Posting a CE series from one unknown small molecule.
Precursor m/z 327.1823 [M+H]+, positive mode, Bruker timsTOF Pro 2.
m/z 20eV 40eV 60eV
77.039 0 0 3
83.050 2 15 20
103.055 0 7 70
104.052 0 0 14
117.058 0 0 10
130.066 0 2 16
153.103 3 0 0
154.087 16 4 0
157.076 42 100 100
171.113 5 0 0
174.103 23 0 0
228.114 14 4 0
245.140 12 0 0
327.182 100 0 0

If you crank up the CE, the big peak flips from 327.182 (C18H23N4O2+) to 157.076 (C10H9N2+).
Q: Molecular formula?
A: C18H22N4O2
Q: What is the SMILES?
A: CC1CC1C(=O)NCCC(=O)NCc1ncc(-c2ccccc2)[nH]1
